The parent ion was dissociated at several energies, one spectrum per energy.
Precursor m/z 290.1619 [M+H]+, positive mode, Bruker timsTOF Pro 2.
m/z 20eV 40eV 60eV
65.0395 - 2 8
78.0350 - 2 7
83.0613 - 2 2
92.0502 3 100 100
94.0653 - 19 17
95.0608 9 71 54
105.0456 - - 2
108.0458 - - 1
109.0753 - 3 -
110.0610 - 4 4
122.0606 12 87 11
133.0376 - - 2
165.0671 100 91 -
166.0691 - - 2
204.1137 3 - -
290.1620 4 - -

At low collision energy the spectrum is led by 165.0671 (C8H9N2O2+); at high energy, 92.0502 (C6H6N+) takes over.
1. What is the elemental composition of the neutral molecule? C14H19N5O2
2. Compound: 1-[(2-methoxypyridin-3-yl)methyl]-3-methyl-3-[(1-methyl-1H-pyrazol-4-yl)methyl]urea
3. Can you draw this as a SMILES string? COc1ncccc1CNC(=O)N(C)Cc1cnn(C)c1
